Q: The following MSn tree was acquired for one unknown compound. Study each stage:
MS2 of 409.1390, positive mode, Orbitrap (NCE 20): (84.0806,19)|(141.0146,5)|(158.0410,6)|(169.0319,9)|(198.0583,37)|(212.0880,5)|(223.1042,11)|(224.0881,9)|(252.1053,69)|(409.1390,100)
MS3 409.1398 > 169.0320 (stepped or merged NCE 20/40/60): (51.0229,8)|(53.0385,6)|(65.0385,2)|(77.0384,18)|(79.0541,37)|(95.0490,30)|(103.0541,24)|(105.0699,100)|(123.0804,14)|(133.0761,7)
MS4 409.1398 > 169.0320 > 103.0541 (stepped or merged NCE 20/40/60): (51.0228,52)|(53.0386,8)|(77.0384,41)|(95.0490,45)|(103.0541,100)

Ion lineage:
C20H23F2N2O3S+ -(C12H14F2N2O)-> C8H9O2S+ -(H2O2S)-> C8H7+
adduct	[M+H]+
formula	C20H22F2N2O3S
smiles	Cc1ccc(C)c(S(=O)(=O)N2CCCC2CNC(=O)c2c(F)cccc2F)c1
